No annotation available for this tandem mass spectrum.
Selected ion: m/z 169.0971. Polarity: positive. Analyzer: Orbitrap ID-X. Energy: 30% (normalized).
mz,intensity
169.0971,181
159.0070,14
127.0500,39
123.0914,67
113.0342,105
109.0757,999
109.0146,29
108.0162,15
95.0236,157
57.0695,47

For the [M+H]+ case the neutral comes to 169.0971 - 1.0073 = 168.0898 Da.
Unambiguously C8H12N2O2: the only formula within 5 ppm (-0.3 ppm, RDBE 4).
Observed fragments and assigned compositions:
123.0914 C7H11N2+, loss of formic acid (or H2O + CO) (CH2O2)
113.0342 C4H5N2O2+, loss of butene (C4H8)
109.0757 C6H9N2+, loss of C2H4O2
95.0236 C4H3N2O+, loss of C4H10O
57.0695 C4H9+, loss of C4H4N2O2; butyl cation
Portions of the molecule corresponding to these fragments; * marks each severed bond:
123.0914 *c1cn[nH]c1C(C)(C)C
113.0342 *c1[nH]ncc1C(=O)O
95.0236 *C(=O)c1cn[nH]c1*
57.0695 *C(C)(C)C
Hence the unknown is CC(C)(C)c1[nH]ncc1C(=O)O, corresponding to C8H12N2O2.
